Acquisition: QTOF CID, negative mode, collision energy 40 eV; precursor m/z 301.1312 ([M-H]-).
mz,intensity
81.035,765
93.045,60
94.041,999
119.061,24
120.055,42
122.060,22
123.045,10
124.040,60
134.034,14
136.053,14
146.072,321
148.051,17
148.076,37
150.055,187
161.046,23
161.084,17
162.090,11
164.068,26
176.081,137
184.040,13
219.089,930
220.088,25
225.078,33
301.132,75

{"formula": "C15H18N4O3", "name": "4-methyl-N-[(3S,4S)-3-[(pyrimidin-4-yl)amino]oxan-4-yl]furan-3-carboxamide", "smiles": "Cc1cocc1C(=O)NC1CCOCC1Nc1ccncn1"}
